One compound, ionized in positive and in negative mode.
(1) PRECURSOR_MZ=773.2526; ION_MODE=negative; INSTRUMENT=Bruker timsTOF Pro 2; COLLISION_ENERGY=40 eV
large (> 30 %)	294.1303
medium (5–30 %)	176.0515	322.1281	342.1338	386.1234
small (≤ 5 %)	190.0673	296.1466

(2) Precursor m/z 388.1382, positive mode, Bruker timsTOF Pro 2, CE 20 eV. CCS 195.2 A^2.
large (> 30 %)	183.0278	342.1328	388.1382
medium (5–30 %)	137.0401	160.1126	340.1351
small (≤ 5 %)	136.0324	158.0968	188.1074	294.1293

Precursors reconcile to 387.1299 from 773.2526 as [2M-H]-; 387.1309 from 388.1382 as [M+H]+.
Question: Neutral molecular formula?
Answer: C21H22FNO3S
Question: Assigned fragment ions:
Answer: from the [M+H]+ precursor, 342.1328 C20H21FNOS+; 340.1351 C20H19FNO3+; 183.0278 C9H8FOS+; 160.1126 C11H14N+; 137.0401 C8H6FO+
Question: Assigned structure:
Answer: C(SC)c1cc(C(=O)N2CCC(C(=O)O)(c3ccccc3)CC2)ccc1F
